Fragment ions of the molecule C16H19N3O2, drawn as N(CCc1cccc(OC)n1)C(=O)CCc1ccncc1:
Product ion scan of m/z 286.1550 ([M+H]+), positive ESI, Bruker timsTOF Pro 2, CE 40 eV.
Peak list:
153.1024: 3 "C8H13N2O+" / 136.0760: 100 "C8H10NO+" / 124.0761: 9 "C7H10NO+" / 121.0524: 9 "C7H7NO+" / 106.0655: 53 "C7H8N+" / 104.0499: 26 "C7H6N+" / 93.0575: 2 "C6H7N+" / 78.0343: 5 "C5H4N+" / 77.0391: 3 "C6H5+"
